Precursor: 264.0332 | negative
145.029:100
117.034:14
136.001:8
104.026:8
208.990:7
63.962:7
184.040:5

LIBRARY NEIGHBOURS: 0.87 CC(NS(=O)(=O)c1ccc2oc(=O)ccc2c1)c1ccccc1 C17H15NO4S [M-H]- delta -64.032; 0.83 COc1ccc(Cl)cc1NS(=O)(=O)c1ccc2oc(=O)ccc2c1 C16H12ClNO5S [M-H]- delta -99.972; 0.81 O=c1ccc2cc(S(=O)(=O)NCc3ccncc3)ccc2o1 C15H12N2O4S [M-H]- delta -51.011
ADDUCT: [M-H]-
CANDIDATE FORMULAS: C10H13F2NOS2 (-0.7 ppm), C12H11NO4S (-1.5 ppm), C6H10F3NO7 (-1.7 ppm), C7H14F3NO2S2 (-5.0 ppm), C10H10F3NO2S (+7.7 ppm); 27 CHNOPSFCl formulas within 10 ppm
FORMULA: C12H11NO4S
FRAGMENTS: 208.990 C9H5O4S-, 145.029 C9H5O2-, 117.034 C8H5O-
GROUPS: sulfonamide, benzene ring
SMILES: C=CCNS(=O)(=O)c1ccc2oc(=O)ccc2c1
INSTRUMENT: Bruker timsTOF Pro 2
COLLISION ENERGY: 40 eV
CCS: 163.5
